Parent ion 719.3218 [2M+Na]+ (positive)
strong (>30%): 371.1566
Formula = C16H23F3N2O3
Instrument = Bruker timsTOF Pro 2
Collision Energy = 60 eV
Ccs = 248.7
